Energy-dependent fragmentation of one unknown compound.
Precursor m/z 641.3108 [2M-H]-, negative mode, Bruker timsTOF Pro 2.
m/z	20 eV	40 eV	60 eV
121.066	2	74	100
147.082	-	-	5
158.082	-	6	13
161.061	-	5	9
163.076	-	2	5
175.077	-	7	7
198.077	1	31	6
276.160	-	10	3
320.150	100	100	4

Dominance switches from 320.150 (C17H22NO5-) to 121.066 (C8H9O-) across the collision energy range.
fragments: 320.150 C17H22NO5-, 198.077 C9H12NO4-, 158.082 C7H12NO3-, 121.066 C8H9O-
formula: C17H23NO5
smiles: Cc1ccc(OCC(=O)N(CC(=O)O)C2CCOCC2)c(C)c1
name: 2-[2-(2,4-dimethylphenoxy)-N-(oxan-4-yl)acetamido]acetic acid
